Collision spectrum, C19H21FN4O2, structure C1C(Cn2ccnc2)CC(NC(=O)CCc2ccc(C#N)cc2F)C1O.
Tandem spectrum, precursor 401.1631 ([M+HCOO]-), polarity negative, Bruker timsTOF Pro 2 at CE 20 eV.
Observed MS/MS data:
[171.056:100][C10H7N2O-] [335.151:46][C19H19N4O2-] [355.157:8][C19H20FN4O2-] [267.115:2]
